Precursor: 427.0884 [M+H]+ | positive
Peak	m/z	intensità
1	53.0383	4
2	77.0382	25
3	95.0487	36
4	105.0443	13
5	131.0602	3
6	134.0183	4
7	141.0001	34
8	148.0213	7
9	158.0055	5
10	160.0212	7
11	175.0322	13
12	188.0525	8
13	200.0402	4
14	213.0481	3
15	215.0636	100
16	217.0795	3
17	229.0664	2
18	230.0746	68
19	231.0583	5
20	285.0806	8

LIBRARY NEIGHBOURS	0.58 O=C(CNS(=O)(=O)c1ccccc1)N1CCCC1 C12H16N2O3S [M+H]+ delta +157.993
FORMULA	C20H18N4O3S2
RDBE	14
SMILES	CCc1nc(-c2cccc(-c3noc(CNS(=O)(=O)c4ccccc4)n3)c2)cs1
NAME	N-({3-[3-(2-ETHYL-1,3-THIAZOL-4-YL)PHENYL]-1,2,4-OXADIAZOL-5-YL}METHYL)BENZENESULFONAMIDE
INSTRUMENT	Orbitrap ID-X
COLLISION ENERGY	NCE 60
